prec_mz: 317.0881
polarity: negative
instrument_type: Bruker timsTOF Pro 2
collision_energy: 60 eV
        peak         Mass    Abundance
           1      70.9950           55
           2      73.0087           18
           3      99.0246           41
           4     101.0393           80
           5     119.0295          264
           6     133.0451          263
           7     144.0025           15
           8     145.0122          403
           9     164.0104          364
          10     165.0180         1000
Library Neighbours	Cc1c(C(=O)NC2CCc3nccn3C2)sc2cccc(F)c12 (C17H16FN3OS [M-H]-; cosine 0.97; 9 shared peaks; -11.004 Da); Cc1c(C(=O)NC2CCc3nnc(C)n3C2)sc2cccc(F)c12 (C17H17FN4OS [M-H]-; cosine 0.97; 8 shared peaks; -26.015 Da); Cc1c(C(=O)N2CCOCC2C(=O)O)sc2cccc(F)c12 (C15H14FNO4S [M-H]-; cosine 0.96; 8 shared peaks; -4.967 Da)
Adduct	[M-H]-
Neutral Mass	318.0951
Formula	C15H15FN4OS
Smiles	Cc1c(C(=O)NCCCn2ccnn2)sc2cccc(F)c12
